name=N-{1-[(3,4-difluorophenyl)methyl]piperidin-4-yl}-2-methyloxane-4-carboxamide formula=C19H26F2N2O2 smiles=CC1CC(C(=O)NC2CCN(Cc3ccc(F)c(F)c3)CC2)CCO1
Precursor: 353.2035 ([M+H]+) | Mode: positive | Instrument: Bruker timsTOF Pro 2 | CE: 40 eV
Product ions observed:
tall [30-100%]: 127.036 [C7H5F2+] 210.109 [C12H14F2N+]
medium [5-30%]: 81.070 [C6H9+]
short [0-5%]: 127.076 [C7H11O2+] 353.204 [C19H27F2N2O2+]
CCS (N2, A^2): 183.7
